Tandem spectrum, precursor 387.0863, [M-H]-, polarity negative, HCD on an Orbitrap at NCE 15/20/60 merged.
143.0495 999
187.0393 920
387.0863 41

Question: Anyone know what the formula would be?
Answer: C23H16O6
Question: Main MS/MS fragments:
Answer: 187.0393 C11H7O3-, 143.0495 C10H7O-
Question: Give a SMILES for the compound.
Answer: c1(Cc2c(O)c(C(=O)O)cc3ccccc23)c(O)c(C(=O)O)cc2ccccc12
Question: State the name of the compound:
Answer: Pamoic acid
